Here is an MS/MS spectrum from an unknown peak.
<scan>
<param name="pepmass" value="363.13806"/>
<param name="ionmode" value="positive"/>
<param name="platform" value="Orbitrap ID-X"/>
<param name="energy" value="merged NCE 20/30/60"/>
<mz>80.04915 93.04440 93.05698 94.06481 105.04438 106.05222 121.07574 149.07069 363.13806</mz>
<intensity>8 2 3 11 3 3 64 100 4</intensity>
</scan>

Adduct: [M+H]+
Formula: C18H20ClFN4O
Smiles: Cn1ncc(C(=O)NC2CCN(c3ccc(Cl)c(F)c3)C2)c1C1CC1
Name: N-[1-(4-chloro-3-fluorophenyl)pyrrolidin-3-yl]-5-cyclopropyl-1-methyl-1H-pyrazole-4-carboxamide
